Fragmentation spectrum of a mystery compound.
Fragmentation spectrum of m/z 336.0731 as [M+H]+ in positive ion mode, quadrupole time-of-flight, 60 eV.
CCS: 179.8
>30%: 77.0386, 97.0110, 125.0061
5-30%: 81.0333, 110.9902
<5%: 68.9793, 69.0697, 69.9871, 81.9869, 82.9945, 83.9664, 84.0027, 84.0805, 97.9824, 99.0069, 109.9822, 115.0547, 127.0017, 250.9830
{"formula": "C16H17NO3S2", "groups": "amide; benzene ring; piperidine; thiophene", "smiles": "O=C(c1ccc(S(=O)(=O)c2ccccc2)s1)N1CCCCC1"}
